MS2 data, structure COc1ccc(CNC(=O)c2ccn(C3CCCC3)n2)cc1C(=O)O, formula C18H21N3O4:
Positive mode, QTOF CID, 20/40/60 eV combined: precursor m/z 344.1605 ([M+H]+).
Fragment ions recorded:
77.048 9
95.026 7
133.029 29
165.055 100
326.148 10
